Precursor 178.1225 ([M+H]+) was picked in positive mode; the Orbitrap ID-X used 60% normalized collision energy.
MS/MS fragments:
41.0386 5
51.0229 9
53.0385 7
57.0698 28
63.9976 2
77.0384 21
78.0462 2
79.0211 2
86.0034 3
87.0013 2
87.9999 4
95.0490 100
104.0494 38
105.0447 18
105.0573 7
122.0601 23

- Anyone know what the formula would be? C11H15NO
- Name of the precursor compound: n-tert-butyl-alpha-phenylnitrone
- In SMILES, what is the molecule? CC(C)(C)[N+]([O-])=Cc1ccccc1
